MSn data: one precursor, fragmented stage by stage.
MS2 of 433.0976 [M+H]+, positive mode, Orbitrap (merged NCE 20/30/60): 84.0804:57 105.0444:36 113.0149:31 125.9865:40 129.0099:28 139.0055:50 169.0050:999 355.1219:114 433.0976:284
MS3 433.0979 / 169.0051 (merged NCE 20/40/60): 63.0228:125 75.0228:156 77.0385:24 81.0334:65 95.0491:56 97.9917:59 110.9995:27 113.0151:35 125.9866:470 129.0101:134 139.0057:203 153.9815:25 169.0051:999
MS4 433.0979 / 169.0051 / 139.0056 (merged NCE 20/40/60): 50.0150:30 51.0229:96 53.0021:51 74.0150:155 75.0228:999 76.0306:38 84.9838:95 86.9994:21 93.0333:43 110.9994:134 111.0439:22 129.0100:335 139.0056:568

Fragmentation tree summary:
C21H22ClN2O4S+, minus C13H16N2O2S gives C8H6ClO2+
Formula: C21H21ClN2O4S
Smiles: COc1ccc(Cl)cc1C(=O)N(CC1CCCO1)c1nc2c(OC)cccc2s1
